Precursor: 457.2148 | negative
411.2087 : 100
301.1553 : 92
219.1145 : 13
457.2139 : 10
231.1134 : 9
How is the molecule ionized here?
[M+HCOO]-
Mass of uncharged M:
412.2162
Formula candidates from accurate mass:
C16H31ClF2N6O2 (+0.2 ppm), C24H29FN2O3 (+0.9 ppm), C21H33ClF4O (+2.4 ppm), C18H30FN6O2P (+3.4 ppm), C22H29ClN6 (+5.8 ppm); 85 CHNOPSFCl formulas within 10 ppm
Formula:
C24H29FN2O3
Can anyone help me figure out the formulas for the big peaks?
411.2087 C24H28FN2O3-; 301.1553 C17H21N2O3-; 231.1134 C13H15N2O2-
Identify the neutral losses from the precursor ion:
CH2O2 (formic acid from the adduct) to 411.2087
SMILES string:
C1COC(c2ccccc2)CC1NC(=O)N1CCC(O)(Cc2ccc(F)cc2)CC1
Instrument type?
Bruker timsTOF Pro 2
CE:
20 eV
Collision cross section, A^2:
225.8
